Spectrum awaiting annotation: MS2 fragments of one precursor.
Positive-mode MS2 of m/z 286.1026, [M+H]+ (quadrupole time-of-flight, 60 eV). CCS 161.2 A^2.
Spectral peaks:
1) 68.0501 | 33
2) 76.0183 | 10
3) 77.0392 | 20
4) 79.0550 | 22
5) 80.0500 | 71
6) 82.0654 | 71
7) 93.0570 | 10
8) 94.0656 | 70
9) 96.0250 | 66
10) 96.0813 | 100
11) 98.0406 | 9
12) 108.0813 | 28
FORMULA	C12H16FN3O2S
SMILES	O=S(=O)(c1cncc(F)c1)N1CCC2CNCC2C1
NAME	3-fluoro-5-{octahydro-1H-pyrrolo[3,4-c]pyridine-5-sulfonyl}pyridine
